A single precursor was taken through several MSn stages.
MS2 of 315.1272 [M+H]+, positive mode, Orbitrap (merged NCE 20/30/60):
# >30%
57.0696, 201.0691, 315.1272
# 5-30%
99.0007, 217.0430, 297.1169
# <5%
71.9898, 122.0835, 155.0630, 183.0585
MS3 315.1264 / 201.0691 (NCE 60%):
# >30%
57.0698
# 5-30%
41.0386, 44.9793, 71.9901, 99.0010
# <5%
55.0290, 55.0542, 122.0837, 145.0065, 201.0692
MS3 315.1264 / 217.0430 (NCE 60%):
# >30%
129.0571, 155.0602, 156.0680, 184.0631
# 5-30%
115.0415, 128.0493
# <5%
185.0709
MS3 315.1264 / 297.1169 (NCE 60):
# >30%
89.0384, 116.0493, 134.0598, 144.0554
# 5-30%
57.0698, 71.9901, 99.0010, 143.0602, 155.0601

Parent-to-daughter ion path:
C16H19N4OS+, minus H2O gives C16H17N4S+
FORMULA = C16H18N4OS
SMILES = CC(C)CNc1nc(C(=O)Nc2cccc3[nH]ccc23)cs1
